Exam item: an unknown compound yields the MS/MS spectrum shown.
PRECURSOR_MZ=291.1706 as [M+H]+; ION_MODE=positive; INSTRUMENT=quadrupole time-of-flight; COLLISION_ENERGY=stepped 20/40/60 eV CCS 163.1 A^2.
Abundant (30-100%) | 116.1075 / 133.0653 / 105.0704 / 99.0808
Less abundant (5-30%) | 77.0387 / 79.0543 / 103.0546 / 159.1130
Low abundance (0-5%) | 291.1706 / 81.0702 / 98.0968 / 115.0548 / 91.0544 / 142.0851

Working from [M+H]+: M = 291.1706 - 1.0073 = 290.1633 Da.
Searched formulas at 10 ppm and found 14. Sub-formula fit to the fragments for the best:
C16H22N2O3 +1.0 ppm, 97%
C9H22N8OS -1.4 ppm, 73%
C9H19FN8O2 +6.3 ppm, 74%
Selected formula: C16H22N2O3 (error +1.0 ppm, RDBE 7).
The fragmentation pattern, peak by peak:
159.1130 C7H15N2O2+, loss of C9H8O
133.0653 C9H9O+, loss of C7H14N2O2
116.1075 C6H14NO+, loss of C10H9NO2
105.0704 C8H9+, loss of C8H14N2O3
103.0546 C8H7+, loss of C8H16N2O3
99.0808 C6H11O+, loss of C10H12N2O2
81.0702 C6H9+, loss of C10H14N2O3
79.0543 C6H7+, loss of C10H16N2O3
77.0387 C6H5+, loss of C10H18N2O3; phenyl
These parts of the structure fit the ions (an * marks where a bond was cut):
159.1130 *NC(=O)NC(C)C1CCCO1
133.0653 *C1CCOc2ccccc21
116.1075 *NC(C)C1CCCO1
99.0808 *C(C)C1CCCO1
Top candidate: 1-(3,4-dihydro-2H-1-benzopyran-4-yl)-3-[1-(oxolan-2-yl)ethyl]urea, C16H22N2O3, SMILES CC(NC(=O)NC1CCOc2ccccc21)C1CCCO1
